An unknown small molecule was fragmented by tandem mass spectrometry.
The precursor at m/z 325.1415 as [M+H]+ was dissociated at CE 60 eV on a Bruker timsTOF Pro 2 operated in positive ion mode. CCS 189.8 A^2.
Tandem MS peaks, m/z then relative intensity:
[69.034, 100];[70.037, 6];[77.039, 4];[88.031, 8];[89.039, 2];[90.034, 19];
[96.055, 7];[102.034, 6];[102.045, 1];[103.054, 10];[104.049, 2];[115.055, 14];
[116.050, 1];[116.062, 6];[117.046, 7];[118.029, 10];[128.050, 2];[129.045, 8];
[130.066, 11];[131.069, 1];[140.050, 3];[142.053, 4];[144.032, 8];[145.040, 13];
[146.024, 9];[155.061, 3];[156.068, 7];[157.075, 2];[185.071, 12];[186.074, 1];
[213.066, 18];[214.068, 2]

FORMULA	C16H16N6O2
SMILES	Cc1nc(CNC(=O)c2cccc(-c3noc(C4CC4)n3)c2)n[nH]1
NAME	3-(5-cyclopropyl-1,2,4-oxadiazol-3-yl)-N-[(5-methyl-1H-1,2,4-triazol-3-yl)methyl]benzamide
